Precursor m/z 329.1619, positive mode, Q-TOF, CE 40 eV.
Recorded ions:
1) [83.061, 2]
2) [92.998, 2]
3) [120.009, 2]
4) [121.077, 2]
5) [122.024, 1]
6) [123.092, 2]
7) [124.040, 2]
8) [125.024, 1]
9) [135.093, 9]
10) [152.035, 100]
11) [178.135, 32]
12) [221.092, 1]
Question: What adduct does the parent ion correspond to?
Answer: [M+H]+
Question: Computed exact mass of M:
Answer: 328.1535
Question: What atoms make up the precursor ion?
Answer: C17H21N4O3+
Question: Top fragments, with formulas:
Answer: 178.135 C10H16N3+; 152.035 C7H6NO3+; 135.093 C8H11N2+
Question: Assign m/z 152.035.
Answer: C7H6NO3+
Question: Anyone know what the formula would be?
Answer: C17H20N4O3
Question: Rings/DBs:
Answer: 10
Question: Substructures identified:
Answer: amide, methoxy, aniline nitrogen, pyridine, piperazine
Question: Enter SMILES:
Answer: COc1cc(=O)[nH]cc1C(=O)N1CCN(c2cnccc2C)CC1
